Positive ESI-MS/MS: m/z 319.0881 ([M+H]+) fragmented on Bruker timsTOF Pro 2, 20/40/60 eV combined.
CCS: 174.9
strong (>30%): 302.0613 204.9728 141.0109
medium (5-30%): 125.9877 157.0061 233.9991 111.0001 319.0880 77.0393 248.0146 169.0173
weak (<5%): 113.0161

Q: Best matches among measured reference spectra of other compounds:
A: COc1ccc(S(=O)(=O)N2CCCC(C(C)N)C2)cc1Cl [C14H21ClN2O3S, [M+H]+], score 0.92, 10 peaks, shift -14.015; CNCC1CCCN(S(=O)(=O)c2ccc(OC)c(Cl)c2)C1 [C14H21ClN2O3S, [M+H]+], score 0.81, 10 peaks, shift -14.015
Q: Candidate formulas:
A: C10H13F2N6O2P (+0.8 ppm), C13H19ClN2O3S (+1.0 ppm), C16H12F2N2O3 (-2.4 ppm), C8H13F3N4O6 (+6.6 ppm); 75 CHNOPSFCl formulas within 10 ppm
Q: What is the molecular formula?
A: C13H19ClN2O3S
Q: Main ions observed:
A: 302.0613 C13H17ClNO3S+; 204.9728 C7H6ClO3S+; 141.0109 C7H6ClO+
Q: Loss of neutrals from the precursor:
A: H3N (ammonia) to 302.0613
Q: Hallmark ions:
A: 77.0393 = phenyl
Q: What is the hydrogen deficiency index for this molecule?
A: 5
Q: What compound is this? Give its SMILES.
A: COc1ccc(S(=O)(=O)N2CCC(N)CC2C)cc1Cl
